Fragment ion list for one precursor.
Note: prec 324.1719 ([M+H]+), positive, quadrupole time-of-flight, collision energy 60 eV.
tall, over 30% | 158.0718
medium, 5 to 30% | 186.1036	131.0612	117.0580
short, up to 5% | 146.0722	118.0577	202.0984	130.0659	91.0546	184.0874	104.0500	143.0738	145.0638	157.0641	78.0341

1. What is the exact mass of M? 323.1634
2. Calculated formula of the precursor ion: C19H22N3O2+
3. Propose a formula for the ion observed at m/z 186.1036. C11H12N3+
4. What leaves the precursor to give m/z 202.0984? C8H10O
5. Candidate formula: C19H21N3O2
6. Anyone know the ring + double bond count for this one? 11
7. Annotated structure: Cc1cc(C)cc(OCC(O)Cn2nccc2-c2cccnc2)c1
